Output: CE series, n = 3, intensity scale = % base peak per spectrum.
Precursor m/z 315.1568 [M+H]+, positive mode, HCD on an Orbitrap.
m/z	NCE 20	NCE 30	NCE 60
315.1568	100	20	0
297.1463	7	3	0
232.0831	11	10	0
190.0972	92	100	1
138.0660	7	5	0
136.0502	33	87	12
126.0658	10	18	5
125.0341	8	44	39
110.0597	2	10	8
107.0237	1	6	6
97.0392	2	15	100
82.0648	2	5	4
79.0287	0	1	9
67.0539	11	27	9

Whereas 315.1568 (C15H19N6O2+) is the most intense fragment under gentle conditions, 97.0392 (C4H5N2O+) prevails under harsh ones.
Peak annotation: 190.0972 C10H12N3O+, 136.0502 C6H6N3O+, 126.0658 C5H8N3O+, 97.0392 C4H5N2O+, 67.0539 C5H7+
From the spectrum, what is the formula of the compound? C15H18N6O2
Annotated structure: COc1nccnc1NC1CCN(C(=O)c2cnccn2)CC1
Name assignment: 3-METHOXY-N-[1-(PYRAZINE-2-CARBONYL)PIPERIDIN-4-YL]PYRAZIN-2-AMINE
